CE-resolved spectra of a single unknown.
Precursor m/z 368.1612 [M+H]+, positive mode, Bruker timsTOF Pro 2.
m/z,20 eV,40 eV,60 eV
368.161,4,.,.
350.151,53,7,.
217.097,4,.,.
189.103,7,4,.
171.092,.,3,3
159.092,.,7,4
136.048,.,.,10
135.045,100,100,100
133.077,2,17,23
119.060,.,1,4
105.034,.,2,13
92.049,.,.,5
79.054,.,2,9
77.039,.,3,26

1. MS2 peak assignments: 350.151 C20H20N3O3+, 135.045 C8H7O2+, 133.077 C8H9N2+, 105.034 C7H5O+, 77.039 C6H5+
2. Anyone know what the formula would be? C20H21N3O4
3. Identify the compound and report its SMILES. c1cc2c(cc1CNC(=O)CN1CC(C)C(=O)Nc3ccccc31)OCO2
